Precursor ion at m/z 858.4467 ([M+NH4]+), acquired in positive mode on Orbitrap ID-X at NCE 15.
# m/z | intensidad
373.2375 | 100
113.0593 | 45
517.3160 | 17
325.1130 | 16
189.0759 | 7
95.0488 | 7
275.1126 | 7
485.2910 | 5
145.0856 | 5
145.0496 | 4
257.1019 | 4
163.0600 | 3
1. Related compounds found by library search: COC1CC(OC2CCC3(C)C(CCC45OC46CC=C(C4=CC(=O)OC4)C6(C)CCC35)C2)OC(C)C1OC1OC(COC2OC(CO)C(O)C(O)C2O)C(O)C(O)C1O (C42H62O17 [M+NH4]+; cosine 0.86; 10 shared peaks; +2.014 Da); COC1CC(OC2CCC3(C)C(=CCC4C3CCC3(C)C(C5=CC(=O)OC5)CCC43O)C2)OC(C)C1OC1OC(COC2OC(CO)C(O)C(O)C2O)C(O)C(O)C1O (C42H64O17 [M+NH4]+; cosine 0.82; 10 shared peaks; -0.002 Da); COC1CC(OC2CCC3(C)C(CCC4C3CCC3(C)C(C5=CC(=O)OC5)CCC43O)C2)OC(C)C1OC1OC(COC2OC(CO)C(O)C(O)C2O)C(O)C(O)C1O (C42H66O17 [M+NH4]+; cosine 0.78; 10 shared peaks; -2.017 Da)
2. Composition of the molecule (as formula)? C42H64O17
3. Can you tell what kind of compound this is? Organic oxygen compounds > Organooxygen compounds > Carbohydrates and carbohydrate conjugates
4. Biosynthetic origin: Terpenoids / Steroids
5. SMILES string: COC1CC(OC2CCC3(C)C(CCC45CCC(C6=CC(=O)OC6)C(C)(CCC43)C5=O)C2)OC(C)C1OC1OC(COC2OC(CO)C(O)C(O)C2O)C(O)C(O)C1O
6. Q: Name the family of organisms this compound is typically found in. Apocynaceae
